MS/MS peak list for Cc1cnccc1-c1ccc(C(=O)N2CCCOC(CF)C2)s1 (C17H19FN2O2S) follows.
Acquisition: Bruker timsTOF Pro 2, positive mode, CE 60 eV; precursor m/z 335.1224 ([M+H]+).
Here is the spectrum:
176.053	100	C10H10NS+
118.066	80
130.065	35
175.045	31	C10H9NS+
174.038	26	C10H8NS+
117.058	7	C5H8FNO+
143.073	7
189.061	7
231.059	6	C12H11N2OS+
Ion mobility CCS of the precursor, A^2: 184.3
